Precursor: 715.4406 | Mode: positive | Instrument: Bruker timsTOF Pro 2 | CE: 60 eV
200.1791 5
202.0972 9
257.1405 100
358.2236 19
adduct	[2M+H]+
formula	C19H27N5O2
fragments	358.2236 C19H28N5O2+, 257.1405 C14H17N4O+, 202.0972 C11H12N3O+
smiles	c12cc(C)ccc1[nH]nc2C(=O)N1CCN(CC(=O)N(CC)CC)CC1
name	N,N-diethyl-2-[4-(5-methyl-1H-indazole-3-carbonyl)piperazin-1-yl]acetamide
